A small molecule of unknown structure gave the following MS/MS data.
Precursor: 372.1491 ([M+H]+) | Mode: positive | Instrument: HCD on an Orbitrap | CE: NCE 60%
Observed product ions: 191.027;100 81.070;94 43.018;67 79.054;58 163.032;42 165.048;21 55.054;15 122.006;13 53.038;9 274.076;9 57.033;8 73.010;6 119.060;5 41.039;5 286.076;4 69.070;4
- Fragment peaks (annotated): 191.027 C9H7N2OS+, 165.048 C8H9N2S+, 163.032 C8H7N2S+, 81.070 C6H9+, 79.054 C6H7+, 55.054 C4H7+, 53.038 C4H5+, 43.018 C2H3O+
- The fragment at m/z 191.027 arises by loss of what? C9H15N3O
- Molecular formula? C18H21N5O2S
- What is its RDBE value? 11
- Functional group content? amide, pyrazole, thiazole
- Translate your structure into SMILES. Cc1nc(-n2cccc2)sc1C(=O)Nc1cnn(CC2CCCCO2)c1
